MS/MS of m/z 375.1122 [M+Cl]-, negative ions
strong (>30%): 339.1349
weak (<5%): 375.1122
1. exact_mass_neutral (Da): 340.1423
2. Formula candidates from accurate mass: C14H23F3N2O2S (-1.3 ppm), C19H20N2O4 (+1.4 ppm), C16H24ClF3O2 (+3.3 ppm), C17H25O5P (-3.4 ppm), C15H24F3O3P (+3.8 ppm); 27 CHNOPSFCl formulas within 5 ppm
3. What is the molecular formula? C19H20N2O4
4. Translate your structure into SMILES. CC(=O)c1cccc(NC(=O)c2ccc(OC3CCOCC3)nc2)c1
5. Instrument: Orbitrap ID-X
6. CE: 15% (normalized)
